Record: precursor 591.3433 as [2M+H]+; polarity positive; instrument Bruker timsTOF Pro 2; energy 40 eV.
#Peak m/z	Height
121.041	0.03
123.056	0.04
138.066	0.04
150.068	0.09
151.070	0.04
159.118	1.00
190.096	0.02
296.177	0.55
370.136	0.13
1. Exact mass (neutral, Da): 295.1685
2. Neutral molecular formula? C18H21N3O
3. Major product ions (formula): 296.177 C18H22N3O+, 159.118 C12H15+, 138.066 C6H8N3O+
4. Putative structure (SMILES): Cc1ccc(C2CCCN2C(=O)c2nccnc2C)cc1C
